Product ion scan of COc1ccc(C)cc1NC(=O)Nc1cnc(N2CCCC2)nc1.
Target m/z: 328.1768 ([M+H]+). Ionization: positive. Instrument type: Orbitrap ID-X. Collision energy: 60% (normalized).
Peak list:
+++ (30-100%): 149.045,191.093. ++ (5-30%): 123.066,189.077. + (0-5%): 55.054,137.045,138.091,165.113.
